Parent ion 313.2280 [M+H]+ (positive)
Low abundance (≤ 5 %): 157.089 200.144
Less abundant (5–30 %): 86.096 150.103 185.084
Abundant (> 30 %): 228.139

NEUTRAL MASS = 312.2202
CANDIDATE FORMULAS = C12H30ClFN6 (+0.9 ppm), C20H28N2O (+1.8 ppm), C10H26F2N8O (+3.1 ppm), C10H29FN8S (-4.1 ppm), C19H33ClO (-4.1 ppm); 7 CHNOPSFCl formulas within 5 ppm
FORMULA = C20H28N2O
GROUPS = tertiary amine; benzene ring; pyridine; piperidine
SMILES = C1CCCCN1Cc1c(C)[nH]c2ccc(CCCC)cc2c1=O
INSTRUMENT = Orbitrap ID-X
COLLISION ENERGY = NCE 60%
